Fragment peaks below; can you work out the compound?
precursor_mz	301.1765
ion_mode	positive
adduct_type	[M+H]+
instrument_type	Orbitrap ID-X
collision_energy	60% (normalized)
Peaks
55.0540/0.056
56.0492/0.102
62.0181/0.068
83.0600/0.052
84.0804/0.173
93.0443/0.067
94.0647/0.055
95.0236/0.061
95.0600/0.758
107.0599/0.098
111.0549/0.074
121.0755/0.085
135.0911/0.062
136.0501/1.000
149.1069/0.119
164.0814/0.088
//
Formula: C15H20N6O
Groups: urea; piperidine; pyrazole; pyrimidine
Smiles: Cc1nccc(NC(=O)N2CCC(c3cnn(C)c3)CC2)n1
